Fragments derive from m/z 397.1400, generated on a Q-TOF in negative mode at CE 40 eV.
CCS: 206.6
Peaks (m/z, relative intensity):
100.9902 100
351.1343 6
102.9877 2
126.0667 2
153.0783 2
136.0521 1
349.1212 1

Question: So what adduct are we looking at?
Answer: [M+HCOO]-
Question: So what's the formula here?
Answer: C15H21ClN6O2
Question: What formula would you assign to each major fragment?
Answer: 351.1343 C15H20ClN6O2-; 100.9902 C3H2ClN2-
Question: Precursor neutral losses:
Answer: CH2O2 (formic acid from the adduct) to 351.1343
Question: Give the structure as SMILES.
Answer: c1nn(C)nc1CCC(=O)NC1CC(Cn2cc(Cl)cn2)CC1O
